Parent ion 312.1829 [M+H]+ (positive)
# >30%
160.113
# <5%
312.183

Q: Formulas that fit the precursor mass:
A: C17H21N5O (+3.3 ppm), C11H23F2N5O3 (-4.1 ppm), C16H25NO5 (+7.6 ppm); 19 CHNOPSFCl formulas within 10 ppm
Q: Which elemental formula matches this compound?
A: C17H21N5O
Q: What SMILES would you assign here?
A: CN(C)c1ccc(C2(C(=O)N3CC(n4cncn4)C3)CC2)cc1
Q: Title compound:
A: N,N-dimethyl-4-{1-[3-(1H-1,2,4-triazol-1-yl)azetidine-1-carbonyl]cyclopropyl}aniline
Q: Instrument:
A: Bruker timsTOF Pro 2
Q: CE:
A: 20 eV
Q: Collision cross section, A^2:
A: 168.9
